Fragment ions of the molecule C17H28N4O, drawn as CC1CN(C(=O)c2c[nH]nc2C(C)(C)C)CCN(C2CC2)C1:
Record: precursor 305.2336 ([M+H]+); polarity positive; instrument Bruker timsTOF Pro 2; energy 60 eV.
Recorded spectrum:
{"data": [[151.0872,100,"C8H11N2O+"],[95.0245,60,"C4H3N2O+"],[136.0638,56,"C7H8N2O+"],[108.0687,24,"C6H8N2+"],[135.0562,18,"C7H7N2O+"],[109.0401,10],[121.0405,8,"C6H5N2O+"],[133.0770,7,"C8H9N2+"],[107.0607,6,"C6H7N2+"],[84.0812,4,"C5H10N+"],[80.0498,3,"C5H6N+"],[106.0661,3,"C7H8N+"]]}
